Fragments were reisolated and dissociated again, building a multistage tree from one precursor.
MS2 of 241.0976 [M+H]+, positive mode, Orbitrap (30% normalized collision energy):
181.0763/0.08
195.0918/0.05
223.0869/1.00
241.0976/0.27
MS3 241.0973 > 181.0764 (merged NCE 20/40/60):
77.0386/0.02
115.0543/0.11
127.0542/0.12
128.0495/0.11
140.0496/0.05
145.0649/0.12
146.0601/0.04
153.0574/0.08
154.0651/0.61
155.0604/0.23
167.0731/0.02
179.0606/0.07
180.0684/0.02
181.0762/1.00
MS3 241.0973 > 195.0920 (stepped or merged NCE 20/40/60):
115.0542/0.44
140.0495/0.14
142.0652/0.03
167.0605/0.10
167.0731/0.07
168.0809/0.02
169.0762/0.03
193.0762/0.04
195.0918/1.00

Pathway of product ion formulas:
C14H13N2O2+ -(C2H4O2)-> C12H9N2+
C14H13N2O2+ -(CH2O2)-> C13H11N2+
formula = C14H12N2O2
smiles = O=C(O)CCc1nccc2c1[nH]c1ccccc12
name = 3-(9H-pyrido(3,4-b)indol-1-yl)propanoic acid
